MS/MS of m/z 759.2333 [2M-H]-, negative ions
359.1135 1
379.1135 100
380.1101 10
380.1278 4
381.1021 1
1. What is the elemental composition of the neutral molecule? C18H21FN2O4S
2. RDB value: 9
3. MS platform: Bruker timsTOF Pro 2
4. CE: 40 eV
